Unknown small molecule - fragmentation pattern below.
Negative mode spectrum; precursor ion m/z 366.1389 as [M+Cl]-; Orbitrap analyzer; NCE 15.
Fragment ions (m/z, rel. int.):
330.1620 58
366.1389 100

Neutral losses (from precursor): ClH (hydrogen chloride) to 330.1620. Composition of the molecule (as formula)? C18H22FN3O2. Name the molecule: 1-[2-(5-fluoro-1H-indol-3-yl)ethyl]-5-oxo-N-(propan-2-yl)pyrrolidine-3-carboxamide. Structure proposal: C(Cc1c[nH]c2ccc(F)cc12)N1CC(C(=O)NC(C)C)CC1=O.
